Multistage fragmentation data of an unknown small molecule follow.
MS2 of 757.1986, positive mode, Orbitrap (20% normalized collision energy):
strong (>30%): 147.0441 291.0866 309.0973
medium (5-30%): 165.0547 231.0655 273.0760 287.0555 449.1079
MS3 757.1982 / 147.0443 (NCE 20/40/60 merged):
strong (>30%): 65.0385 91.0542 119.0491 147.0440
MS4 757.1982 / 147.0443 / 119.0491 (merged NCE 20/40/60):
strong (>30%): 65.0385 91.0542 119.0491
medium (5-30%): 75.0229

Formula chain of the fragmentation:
C36H37O18+, minus C27H30O16 gives C9H7O2+, minus CO gives C8H7O+
Anyone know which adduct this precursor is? [M+H]+
Proposed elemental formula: C36H36O18
What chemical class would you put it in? Flavonoids / Flavonoid glycosides
NPClassifier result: Shikimates and Phenylpropanoids > Flavonoids > Flavonols
Tentative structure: O=C(C=Cc1ccc(O)cc1)OC1C(Oc2c(-c3ccc(O)cc3)oc3cc(OC4OC(CO)C(O)C(O)C4O)cc(O)c3c2=O)OC(CO)C(O)C1O
